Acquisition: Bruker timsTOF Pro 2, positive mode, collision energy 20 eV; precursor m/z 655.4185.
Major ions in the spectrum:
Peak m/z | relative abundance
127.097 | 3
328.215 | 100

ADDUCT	[2M+H]+
FORMULA	C18H25N5O
SMILES	CC(NC(=O)NC1CCC(c2ccccc2)CC1)c1nncn1C
